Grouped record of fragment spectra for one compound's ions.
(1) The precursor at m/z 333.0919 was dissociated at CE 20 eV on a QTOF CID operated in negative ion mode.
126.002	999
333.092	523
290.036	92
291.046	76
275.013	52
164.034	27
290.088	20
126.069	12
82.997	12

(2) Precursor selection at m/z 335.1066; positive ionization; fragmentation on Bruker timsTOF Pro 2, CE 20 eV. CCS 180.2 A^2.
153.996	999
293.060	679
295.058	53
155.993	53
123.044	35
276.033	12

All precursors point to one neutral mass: 334.0992 from 333.0919 as [M-H]-; 334.0993 from 335.1066 as [M+H]+.
- Which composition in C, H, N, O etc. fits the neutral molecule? C16H18N2O4S
- Assign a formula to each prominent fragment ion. from the [M-H]- precursor, 291.046 C13H11N2O4S-; 290.036 C13H10N2O4S-; 275.013 C12H7N2O4S-; 126.002 C5H4NOS-
- Connectivity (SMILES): O=C(N)c1csc(C(=O)Nc2cc(OC)ccc2OC(C)C)c1
